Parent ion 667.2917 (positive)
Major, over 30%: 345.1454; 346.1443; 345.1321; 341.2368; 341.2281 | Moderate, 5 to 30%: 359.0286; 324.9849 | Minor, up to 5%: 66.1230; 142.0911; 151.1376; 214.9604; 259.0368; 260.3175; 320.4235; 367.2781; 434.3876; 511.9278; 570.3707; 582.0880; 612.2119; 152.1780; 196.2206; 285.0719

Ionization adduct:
[2M+Na]+
Assigned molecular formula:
C14H21F3N2O3
Which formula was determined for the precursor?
C28H42F6N4NaO6+
Which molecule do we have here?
1'-[2-(2,2,2-trifluoroethoxy)acetyl]-[1,3'-bipiperidin]-2-one
Enter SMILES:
O=C(COCC(F)(F)F)N1CCCC(N2CCCCC2=O)C1
MS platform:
Bruker timsTOF Pro 2
Which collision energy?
stepped 20/40/60 eV
CCS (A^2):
235.4
